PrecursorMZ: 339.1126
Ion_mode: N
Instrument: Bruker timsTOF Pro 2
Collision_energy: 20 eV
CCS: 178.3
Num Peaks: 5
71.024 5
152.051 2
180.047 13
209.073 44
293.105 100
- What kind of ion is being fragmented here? [M+HCOO]-
- Neutral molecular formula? C13H15FN4O3
- Proposed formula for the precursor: C14H16FN4O5-
- Major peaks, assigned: 293.105 C13H14FN4O3-, 209.073 C10H10FN2O2-, 180.047 C9H7FNO2-, 71.024 C2H3N2O-
- What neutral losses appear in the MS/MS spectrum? CH2O2 (formic acid from the adduct) to 293.105
- Notes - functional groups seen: methoxy; urea; benzene ring; aryl fluoride
- What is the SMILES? COc1cc(F)cc(CNC(=O)NCc2nc(C)no2)c1
- Compound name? 1-[(3-fluoro-5-methoxyphenyl)methyl]-3-[(3-methyl-1,2,4-oxadiazol-5-yl)methyl]urea
